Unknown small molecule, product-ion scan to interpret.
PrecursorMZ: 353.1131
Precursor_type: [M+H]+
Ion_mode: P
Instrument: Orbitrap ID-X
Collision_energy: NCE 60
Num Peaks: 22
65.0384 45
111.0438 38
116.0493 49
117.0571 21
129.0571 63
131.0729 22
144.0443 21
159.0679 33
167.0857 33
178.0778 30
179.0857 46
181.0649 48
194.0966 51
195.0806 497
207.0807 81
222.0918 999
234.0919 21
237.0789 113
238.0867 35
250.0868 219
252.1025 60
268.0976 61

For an [M+H]+ ion, the uncharged species has mass 353.1131 - 1.0073 = 352.1058 Da.
Candidates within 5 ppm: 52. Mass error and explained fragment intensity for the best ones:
C19H16N2O5 -0.3 ppm, 100%
C14H17ClN6O3 +2.2 ppm, 100%
C12H16N8O3S -2.2 ppm, 100%
C13H17N6O4P +2.7 ppm, 100%
Fragment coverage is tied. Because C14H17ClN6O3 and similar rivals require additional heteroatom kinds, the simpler C19H16N2O5 is chosen (-0.3 ppm; RDBE 13).
Breaking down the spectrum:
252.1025 C16H14NO2+, loss of C3H3NO3
250.0868 C16H12NO2+, loss of C3H5NO3
237.0789 C15H11NO2+, loss of C4H6NO3
222.0918 C15H12NO+, loss of C4H5NO4
129.0571 C9H7N+, loss of C10H10NO5
Q: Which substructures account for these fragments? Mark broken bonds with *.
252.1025 *c1nc(C)c2cc(Oc3ccccc3)ccc2c1O
250.0868 *c1nc(C)c2cc(Oc3ccccc3)ccc2c1O
237.0789 *c1nc(*)c2cc(Oc3ccccc3)ccc2c1O
Which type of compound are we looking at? Amino acids, peptides, and analogues
The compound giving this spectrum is Roxadustat, C19H16N2O5, SMILES Cc1nc(C(=O)NCC(=O)O)c(O)c2ccc(Oc3ccccc3)cc12.
Some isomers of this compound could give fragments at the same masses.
